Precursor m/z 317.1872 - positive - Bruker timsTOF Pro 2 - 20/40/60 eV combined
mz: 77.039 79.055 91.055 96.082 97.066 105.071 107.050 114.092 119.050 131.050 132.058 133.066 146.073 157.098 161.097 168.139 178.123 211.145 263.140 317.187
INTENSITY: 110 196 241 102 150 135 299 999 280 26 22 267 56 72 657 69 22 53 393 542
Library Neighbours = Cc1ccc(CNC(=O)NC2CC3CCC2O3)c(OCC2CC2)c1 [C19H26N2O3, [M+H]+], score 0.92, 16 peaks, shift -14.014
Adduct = [M+H]+
Formula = C18H24N2O3
Fragments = 263.140 C14H19N2O3+; 161.097 C11H13O+; 114.092 C6H12NO+
Diagnostic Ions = 91.055 = benzyl/tropylium, 77.039 = phenyl
Rdbe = 8
Groups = urea, benzene ring
Smiles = O=C(NCc1ccccc1OCC1CC1)NC1CC2CCC1O2
